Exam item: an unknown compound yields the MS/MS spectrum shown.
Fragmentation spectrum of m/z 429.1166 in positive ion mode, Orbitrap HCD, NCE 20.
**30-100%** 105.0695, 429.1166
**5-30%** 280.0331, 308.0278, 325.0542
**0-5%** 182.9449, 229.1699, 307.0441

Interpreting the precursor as [M+H]+ gives M = 429.1166 - 1.0073, i.e. 428.1093 Da.
The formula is C22H25BrN2O2 (-1.4 ppm, RDBE 11).
Formulas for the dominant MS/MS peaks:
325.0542 C14H18BrN2O2+, loss of C8H8
308.0278 C14H15BrNO2+, loss of C8H11N
280.0331 C13H15BrNO+, loss of C9H11NO
105.0695 C8H9+, loss of C14H17BrN2O2
Annotation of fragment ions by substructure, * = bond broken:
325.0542 *NC(=O)C1(C)CCCN(C(=O)c2cccc(Br)c2)C1
308.0278 *C(=O)C1(C)CCCN(C(=O)c2cccc(Br)c2)C1
280.0331 *C1(C)CCCN(C(=O)c2cccc(Br)c2)C1
105.0695 *Cc1ccc(C)cc1
Matched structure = 1-(3-bromobenzoyl)-3-methyl-N-[(4-methylphenyl)methyl]piperidine-3-carboxamide, C22H25BrN2O2, Cc1ccc(CNC(=O)C2(C)CCCN(C(=O)c3cccc(Br)c3)C2)cc1
No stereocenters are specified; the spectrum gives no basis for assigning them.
